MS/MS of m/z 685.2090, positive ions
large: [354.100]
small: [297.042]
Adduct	[2M+Na]+
Formula	C15H17N5O2S
Fragments	354.100 C15H17N5NaO2S+
Instrument	Bruker timsTOF Pro 2
Collision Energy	20 eV
Ccs	259.2
